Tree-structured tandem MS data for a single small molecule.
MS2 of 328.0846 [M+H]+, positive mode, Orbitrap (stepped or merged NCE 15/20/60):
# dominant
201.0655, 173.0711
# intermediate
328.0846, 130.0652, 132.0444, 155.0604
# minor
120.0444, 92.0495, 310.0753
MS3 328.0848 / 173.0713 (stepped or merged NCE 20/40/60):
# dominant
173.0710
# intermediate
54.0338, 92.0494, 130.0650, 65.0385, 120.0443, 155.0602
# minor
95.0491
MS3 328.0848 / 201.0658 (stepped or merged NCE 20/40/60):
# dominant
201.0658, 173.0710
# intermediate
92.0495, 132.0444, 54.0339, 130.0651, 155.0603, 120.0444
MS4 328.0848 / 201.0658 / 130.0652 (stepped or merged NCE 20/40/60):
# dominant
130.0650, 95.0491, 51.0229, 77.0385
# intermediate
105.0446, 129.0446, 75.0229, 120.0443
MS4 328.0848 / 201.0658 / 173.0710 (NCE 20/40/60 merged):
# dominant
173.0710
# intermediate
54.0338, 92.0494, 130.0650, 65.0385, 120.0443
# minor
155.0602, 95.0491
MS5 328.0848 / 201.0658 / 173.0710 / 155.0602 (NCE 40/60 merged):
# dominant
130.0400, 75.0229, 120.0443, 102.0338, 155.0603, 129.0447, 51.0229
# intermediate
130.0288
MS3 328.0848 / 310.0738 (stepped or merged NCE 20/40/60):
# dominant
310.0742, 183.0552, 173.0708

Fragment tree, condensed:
C17H15ClN3O2+, minus C7H6ClNO gives C10H9N2O+
C17H15ClN3O2+, minus C6H6ClN gives C11H9N2O2+, minus C2HNO2 gives C9H8N+
C17H15ClN3O2+, minus C6H6ClN gives C11H9N2O2+, minus CO gives C10H9N2O+, minus H2O gives C10H7N2+
C17H15ClN3O2+, minus H2O gives C17H13ClN3O+
Q: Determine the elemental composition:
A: C17H14ClN3O2
Q: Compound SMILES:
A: O=C(CCc1nc(=O)c2ccccc2[nH]1)Nc1cccc(Cl)c1
